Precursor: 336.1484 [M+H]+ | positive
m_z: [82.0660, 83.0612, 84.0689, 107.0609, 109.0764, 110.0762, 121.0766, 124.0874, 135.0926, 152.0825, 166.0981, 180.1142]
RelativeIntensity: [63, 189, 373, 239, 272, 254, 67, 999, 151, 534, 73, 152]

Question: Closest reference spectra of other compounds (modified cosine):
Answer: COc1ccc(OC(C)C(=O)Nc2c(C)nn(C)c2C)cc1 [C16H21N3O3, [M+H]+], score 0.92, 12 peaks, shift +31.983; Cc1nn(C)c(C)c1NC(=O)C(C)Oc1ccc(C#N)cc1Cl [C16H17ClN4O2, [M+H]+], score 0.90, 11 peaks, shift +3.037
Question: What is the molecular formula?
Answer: C17H22ClN3O2
Question: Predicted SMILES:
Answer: Cc1cc(OC(C)C(=O)Nc2c(C)nn(C)c2C)cc(C)c1Cl
Question: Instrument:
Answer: Bruker timsTOF Pro 2
Question: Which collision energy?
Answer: 60 eV
Question: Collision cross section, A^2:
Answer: 184.6
